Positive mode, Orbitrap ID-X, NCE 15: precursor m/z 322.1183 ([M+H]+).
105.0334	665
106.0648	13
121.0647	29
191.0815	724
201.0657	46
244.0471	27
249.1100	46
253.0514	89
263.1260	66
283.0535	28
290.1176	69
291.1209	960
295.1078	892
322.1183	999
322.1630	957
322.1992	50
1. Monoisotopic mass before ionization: 321.1113
2. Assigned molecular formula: C18H15N3O3
